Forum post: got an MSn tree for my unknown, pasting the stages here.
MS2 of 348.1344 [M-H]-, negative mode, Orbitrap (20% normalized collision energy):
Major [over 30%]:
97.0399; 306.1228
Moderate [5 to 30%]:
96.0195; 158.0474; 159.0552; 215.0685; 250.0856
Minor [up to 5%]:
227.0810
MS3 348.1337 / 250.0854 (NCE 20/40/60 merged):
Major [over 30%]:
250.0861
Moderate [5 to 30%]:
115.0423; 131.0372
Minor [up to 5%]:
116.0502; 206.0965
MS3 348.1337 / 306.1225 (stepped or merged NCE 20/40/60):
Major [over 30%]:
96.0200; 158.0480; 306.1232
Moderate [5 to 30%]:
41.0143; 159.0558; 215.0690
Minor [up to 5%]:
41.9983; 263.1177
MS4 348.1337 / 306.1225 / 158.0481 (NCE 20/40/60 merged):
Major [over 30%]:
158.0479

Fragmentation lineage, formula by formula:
C20H18N3O3-, minus C4H6N2O gives C16H12NO2-
C20H18N3O3-, minus C2H2O gives C18H16N3O2-, minus C9H10NO gives C9H6N2O-
1. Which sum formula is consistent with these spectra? C20H19N3O3
2. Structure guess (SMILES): Cc1cc(NC(=O)C(Cc2ccccc2)NC(=O)c2ccccc2)no1
